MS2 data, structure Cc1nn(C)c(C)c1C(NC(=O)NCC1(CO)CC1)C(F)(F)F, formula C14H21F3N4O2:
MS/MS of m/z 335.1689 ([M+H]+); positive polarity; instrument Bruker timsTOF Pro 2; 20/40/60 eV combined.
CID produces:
30-100%: 191.080 [C8H10F3N2+]
5-30%: 111.092 [C6H11N2+]	127.087 [C6H11N2O+]	141.083	234.085 [C9H11F3N3O+]	317.159 [C14H20F3N4O+]	335.169 [C14H22F3N4O2+]
0-5%: 109.077 [C6H9N2+]
